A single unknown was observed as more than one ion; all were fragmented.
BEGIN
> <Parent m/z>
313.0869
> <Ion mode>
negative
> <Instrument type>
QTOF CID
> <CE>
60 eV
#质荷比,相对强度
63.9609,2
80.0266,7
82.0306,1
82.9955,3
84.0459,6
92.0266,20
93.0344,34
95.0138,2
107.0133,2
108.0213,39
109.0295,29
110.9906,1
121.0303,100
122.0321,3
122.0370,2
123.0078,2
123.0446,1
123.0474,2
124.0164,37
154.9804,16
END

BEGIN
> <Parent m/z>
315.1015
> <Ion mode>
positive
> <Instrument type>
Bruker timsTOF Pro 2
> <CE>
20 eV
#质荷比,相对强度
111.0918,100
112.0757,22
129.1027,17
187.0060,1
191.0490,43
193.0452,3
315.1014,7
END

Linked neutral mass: 314.0942 from 313.0869 as [M-H]-; 314.0942 from 315.1015 as [M+H]+
Q: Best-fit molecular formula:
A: C13H18N2O5S
Q: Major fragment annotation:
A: from the [M+H]+ precursor, 191.0490 C6H11N2O3S+, 129.1027 C6H13N2O+, 112.0757 C6H10NO+, 111.0918 C6H11N2+
Q: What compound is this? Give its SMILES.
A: N(CCN1CCCC1=O)S(=O)(=O)c1c(O)cccc1OC
